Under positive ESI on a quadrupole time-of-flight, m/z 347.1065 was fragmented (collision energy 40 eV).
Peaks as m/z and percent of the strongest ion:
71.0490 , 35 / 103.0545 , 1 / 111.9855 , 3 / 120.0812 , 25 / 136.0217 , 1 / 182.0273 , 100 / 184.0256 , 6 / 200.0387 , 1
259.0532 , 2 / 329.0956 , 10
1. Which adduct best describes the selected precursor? [M+H]+
2. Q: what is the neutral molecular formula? C17H18N2O4S
3. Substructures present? carboxylic acid, amide, benzene ring, thiazole
4. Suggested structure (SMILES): CC(C(=O)O)c1ccc(NC(=O)c2csc(C3CCCO3)n2)cc1
